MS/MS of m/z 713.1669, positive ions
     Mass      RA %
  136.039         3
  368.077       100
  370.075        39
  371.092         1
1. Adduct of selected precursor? [2M+Na]+
2. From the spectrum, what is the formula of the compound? C17H16ClN3O3
3. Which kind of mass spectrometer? Bruker timsTOF Pro 2
4. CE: 60 eV
5. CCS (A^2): 255.9
